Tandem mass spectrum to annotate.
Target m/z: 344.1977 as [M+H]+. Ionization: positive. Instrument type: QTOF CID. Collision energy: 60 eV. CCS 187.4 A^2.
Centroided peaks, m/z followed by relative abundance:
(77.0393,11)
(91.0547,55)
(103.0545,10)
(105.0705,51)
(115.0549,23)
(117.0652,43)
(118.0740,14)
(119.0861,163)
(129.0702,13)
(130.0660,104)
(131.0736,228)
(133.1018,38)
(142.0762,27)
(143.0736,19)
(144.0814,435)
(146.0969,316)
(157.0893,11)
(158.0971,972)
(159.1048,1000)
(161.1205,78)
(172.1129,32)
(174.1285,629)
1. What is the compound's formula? C19H25N3O3
2. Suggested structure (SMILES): COC1(c2nnc(CN3CCCc4ccc(C)c(C)c43)o2)CCOC1
